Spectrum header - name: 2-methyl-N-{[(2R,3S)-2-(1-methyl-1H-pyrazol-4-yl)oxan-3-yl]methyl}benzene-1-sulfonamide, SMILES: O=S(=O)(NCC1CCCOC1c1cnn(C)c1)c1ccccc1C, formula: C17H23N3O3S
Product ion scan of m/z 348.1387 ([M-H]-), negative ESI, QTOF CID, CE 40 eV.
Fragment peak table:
TALL (above 30% of base peak): 155.0171 170.0280
MEDIUM (5-30%): 91.0545 106.0654
SHORT (below 5%): 348.1376
CCS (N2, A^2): 199.5
